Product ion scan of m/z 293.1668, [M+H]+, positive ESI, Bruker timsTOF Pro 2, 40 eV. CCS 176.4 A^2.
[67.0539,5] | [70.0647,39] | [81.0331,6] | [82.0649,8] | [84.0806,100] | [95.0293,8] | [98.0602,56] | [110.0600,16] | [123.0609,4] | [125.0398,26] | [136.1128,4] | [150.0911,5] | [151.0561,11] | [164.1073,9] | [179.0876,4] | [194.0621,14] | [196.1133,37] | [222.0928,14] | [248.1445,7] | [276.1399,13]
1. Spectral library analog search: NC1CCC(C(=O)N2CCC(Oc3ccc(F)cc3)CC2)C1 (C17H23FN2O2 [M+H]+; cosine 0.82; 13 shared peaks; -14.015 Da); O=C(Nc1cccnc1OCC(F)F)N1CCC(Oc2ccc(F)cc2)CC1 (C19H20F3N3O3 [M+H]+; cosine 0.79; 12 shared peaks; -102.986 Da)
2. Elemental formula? C16H21FN2O2
3. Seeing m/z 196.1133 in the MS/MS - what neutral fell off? C5H7NO
4. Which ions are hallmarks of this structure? 84.0806 = tetrahydropyridinium (piperidine type)
5. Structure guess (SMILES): NC1CC(C(=O)N2CCC(Oc3cccc(F)c3)CC2)C1
